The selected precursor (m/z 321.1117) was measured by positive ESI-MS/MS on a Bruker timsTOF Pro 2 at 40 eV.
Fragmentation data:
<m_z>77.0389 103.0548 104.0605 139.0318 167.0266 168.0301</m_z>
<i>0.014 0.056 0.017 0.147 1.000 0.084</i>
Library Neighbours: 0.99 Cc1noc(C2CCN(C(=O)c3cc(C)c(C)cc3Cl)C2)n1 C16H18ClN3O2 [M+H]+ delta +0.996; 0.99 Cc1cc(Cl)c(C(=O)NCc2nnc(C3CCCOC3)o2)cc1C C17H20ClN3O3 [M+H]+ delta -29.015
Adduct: [M+H]+
Neutral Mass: 320.1040
Formula: C15H17ClN4O2
Smiles: Cc1cc(Cl)c(C(=O)NC2CCOC2c2ncn[nH]2)cc1C
